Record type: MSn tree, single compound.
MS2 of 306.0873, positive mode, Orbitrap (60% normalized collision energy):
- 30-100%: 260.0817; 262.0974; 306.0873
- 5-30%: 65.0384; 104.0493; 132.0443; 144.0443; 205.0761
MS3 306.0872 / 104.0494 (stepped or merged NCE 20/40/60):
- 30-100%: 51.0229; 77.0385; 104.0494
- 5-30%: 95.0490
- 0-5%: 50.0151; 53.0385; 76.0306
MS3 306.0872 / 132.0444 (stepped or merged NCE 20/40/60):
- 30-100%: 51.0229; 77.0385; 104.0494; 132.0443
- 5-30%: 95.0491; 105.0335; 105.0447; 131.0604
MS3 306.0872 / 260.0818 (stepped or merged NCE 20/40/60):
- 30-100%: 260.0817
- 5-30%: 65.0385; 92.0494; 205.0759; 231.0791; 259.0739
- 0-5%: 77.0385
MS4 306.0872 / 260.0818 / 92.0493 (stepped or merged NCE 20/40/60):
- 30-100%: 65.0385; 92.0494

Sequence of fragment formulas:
C17H12N3O3+, minus C10H6N2O3 gives C7H6N+
C17H12N3O3+, minus CH2O2 gives C16H10N3O+, minus C10H4N2O gives C6H6N+
{"adduct": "[M+H]+", "formula": "C17H11N3O3", "smiles": "O=C(O)c1cccc(Nc2ncnc3c2oc2ccccc23)c1"}
